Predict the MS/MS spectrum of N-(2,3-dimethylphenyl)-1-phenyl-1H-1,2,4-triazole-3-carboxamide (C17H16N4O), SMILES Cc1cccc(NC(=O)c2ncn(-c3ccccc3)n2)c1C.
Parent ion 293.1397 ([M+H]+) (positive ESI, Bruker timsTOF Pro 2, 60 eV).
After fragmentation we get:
77.040,70 (C6H5+)
79.056,5 (C6H7+)
89.040,5 (C7H5+)
90.035,30
92.051,19
103.055,6 (C8H7+)
104.050,5 (C7H6N+)
105.071,4 (C8H9+)
106.066,4 (C7H8N+)
117.046,100
120.082,6 (C8H10N+)
144.056,10 (C8H6N3+)
145.040,6
146.048,3
172.051,64 (C9H6N3O+)
190.063,2
